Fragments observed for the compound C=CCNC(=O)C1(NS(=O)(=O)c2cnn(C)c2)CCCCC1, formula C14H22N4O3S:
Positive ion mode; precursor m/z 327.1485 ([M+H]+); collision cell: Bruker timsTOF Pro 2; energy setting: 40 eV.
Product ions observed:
145.007 999 C4H5N2O2S+
81.070 253 C6H9+
109.065 192 C7H9O+
98.097 182 C6H12N+
84.044 139 C4H6NO+
166.123 116 C10H16NO+
242.096 77 C10H16N3O2S+
97.040 70
